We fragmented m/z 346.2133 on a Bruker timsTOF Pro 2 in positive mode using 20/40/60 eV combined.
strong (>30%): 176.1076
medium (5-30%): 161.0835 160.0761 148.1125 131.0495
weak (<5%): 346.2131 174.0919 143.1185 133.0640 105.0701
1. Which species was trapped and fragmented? [M+H]+
2. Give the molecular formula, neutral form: C19H27N3O3
3. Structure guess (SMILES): c12ccccc1OCC(C(=O)N1CCCC(NC(C)=O)C1)(N(C)C)C2
